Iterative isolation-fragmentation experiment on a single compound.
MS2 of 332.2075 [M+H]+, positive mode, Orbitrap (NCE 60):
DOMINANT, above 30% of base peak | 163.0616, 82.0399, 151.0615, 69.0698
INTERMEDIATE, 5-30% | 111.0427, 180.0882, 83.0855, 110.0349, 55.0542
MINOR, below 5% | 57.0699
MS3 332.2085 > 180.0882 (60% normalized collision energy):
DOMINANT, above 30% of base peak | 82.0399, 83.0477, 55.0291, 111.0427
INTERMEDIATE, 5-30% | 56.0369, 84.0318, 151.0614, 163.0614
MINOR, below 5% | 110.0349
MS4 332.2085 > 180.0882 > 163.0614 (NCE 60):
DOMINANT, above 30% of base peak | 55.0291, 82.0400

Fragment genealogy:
C17H26N5O2+ -(C10H16O)-> C7H10N5O+ -(H3N)-> C7H7N4O+
1. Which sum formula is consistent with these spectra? C17H25N5O2
2. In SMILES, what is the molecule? CC(C)C1CCC(C(=O)NCCc2nnc3c(=O)[nH]ccn23)CC1
